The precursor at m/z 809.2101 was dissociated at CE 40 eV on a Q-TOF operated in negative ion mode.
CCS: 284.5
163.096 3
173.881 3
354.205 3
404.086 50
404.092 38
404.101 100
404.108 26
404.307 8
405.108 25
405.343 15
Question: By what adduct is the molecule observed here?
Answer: [2M-H]-
Question: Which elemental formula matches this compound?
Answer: C18H17F2N5O2S
Question: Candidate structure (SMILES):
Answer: n1cc(C2OCCC2C(=O)Nc2nnc(C(F)F)s2)cn1Cc1ccccc1
Question: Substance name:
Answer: (2S,3S)-2-(1-benzyl-1H-pyrazol-4-yl)-N-[5-(difluoromethyl)-1,3,4-thiadiazol-2-yl]oxolane-3-carboxamide
